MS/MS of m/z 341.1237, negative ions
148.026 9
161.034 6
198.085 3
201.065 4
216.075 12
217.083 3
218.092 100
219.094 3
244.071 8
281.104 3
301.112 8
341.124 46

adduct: [M-H]-
neutral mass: 342.1304
formula: C15H17F3N4O2
fragments: 301.112 C15H14FN4O2-; 244.071 C10H9F3N3O-; 218.092 C9H11F3N3-; 216.075 C9H9F3N3-; 148.026 C5H3F3N2-
smiles: Cc1nc(C)c(C(=O)N2CCCC(c3ncc(C(F)(F)F)[nH]3)C2)o1
instrument: Bruker timsTOF Pro 2
collision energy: 40 eV
ccs: 177.1
